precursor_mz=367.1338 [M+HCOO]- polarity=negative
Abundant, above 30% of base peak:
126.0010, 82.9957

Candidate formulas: C16H22N2O3S (+1.5 ppm), C14H24FO5P (+3.3 ppm), C14H27O4PS (-3.6 ppm), C9H19FN8O2S (+6.3 ppm), C13H26N2O3S2 (-9.0 ppm); 45 CHNOPSFCl formulas within 10 ppm
Top-ranked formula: C16H22N2O3S
Functional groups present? amide, thiophene
Translate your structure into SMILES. CCOC1CC(NC(=O)c2cc(C(N)=O)cs2)C12CCCC2
Name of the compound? N2-{3-ethoxyspiro[3.4]octan-1-yl}thiophene-2,4-dicarboxamide
Which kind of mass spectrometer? Bruker timsTOF Pro 2
Energy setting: 60 eV
CCS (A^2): 199.6
